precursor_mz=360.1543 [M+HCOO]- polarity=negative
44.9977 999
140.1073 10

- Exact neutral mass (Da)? 315.1558
- Formula: C15H20F3N3O
- Connectivity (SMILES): CC(C)(C)NC(=O)C1CCN(c2cccc(C(F)(F)F)n2)C1
- Instrument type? Orbitrap ID-X
- CE: 60% (normalized)
